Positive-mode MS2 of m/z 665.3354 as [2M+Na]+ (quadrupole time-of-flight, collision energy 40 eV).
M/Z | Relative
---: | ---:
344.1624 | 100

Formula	C21H23NO2
Fragments	344.1624 C21H23NNaO2+
